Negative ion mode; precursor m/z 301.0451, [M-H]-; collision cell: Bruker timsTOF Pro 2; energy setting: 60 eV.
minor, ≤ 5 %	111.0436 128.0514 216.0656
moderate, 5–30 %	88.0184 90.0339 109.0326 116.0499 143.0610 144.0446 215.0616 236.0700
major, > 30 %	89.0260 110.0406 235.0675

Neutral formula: C15H11FN2O2S. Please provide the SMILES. c1c(F)cccc1NS(=O)(=O)c1ccc2ncccc2c1.
